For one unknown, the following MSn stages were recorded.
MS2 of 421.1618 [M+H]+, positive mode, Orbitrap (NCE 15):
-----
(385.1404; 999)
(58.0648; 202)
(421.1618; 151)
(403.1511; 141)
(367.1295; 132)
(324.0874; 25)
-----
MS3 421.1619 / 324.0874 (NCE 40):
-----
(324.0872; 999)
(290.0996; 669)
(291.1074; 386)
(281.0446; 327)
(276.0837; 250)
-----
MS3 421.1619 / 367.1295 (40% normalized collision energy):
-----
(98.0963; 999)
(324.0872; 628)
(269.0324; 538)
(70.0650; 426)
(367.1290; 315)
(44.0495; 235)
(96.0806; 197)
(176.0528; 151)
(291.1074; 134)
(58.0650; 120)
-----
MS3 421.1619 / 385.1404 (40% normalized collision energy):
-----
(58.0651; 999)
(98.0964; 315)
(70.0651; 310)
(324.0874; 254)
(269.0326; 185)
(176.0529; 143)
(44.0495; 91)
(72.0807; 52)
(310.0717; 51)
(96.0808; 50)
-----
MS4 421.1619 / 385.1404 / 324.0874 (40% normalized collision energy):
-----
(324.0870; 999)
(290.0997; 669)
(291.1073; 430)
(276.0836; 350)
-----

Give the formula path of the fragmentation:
C21H29N2O3S2+, minus C2H11NO3 gives C19H18NS2+
C21H29N2O3S2+, minus H6O3 gives C21H23N2S2+
C21H29N2O3S2+, minus H4O2 gives C21H25N2OS2+, minus C2H7NO gives C19H18NS2+
Provide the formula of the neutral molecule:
C21H28N2O3S2
Deduced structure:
CN1CCC(O)(c2ccsc2C(=O)c2sccc2C2(O)CCN(C)CC2)CC1
